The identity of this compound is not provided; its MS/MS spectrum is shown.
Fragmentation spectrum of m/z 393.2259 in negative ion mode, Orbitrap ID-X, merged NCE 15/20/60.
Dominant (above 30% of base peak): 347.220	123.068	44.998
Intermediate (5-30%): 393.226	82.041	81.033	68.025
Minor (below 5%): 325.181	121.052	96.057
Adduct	[M+HCOO]-
Fragments	347.220 C17H27N6O2-, 123.068 C5H7N4-, 81.033 C3H3N3-
Formula	C17H28N6O2
Rdbe	7
Groups	tertiary amine; urea; morpholine
Smiles	O=C(NCC1(N2CCOCC2)CCCCC1)N1CCn2cnnc2C1
